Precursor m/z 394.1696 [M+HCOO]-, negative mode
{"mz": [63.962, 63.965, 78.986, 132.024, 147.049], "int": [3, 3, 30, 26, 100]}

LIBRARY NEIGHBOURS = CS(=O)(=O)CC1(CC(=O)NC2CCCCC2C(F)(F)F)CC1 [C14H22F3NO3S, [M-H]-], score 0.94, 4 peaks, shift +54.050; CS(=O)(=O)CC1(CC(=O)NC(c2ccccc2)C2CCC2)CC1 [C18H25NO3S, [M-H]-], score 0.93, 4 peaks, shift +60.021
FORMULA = C19H27NO3S
PRECURSOR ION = C20H28NO5S-
FRAGMENTS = 147.049 C6H11O2S-; 132.024 C5H8O2S-; 78.986 CH3O2S-; 63.962 O2S-
SMILES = CS(=O)(=O)CC1(CC(=O)NCC2(Cc3ccccc3)CCC2)CC1
INSTRUMENT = Bruker timsTOF Pro 2
COLLISION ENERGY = 40 eV
CCS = 195.2
